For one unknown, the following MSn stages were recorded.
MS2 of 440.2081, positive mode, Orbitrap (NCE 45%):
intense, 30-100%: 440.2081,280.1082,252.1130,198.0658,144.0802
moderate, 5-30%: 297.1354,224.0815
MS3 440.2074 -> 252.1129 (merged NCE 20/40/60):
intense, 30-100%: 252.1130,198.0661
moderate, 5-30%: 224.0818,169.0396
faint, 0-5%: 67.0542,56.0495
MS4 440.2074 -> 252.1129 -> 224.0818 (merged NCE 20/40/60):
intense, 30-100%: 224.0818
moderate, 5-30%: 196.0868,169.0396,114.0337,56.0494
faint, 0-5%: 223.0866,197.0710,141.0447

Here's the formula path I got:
C26H26N5O2+ -(C11H12N2O)-> C15H14N3O+ -(C2H4)-> C13H10N3O+
Precursor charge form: [M+H]+
What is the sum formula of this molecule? C26H25N5O2
Which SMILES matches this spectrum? O=C(NCCc1c[nH]c2ccccc12)C1CCN(c2ncnc3c2oc2ccccc23)CC1
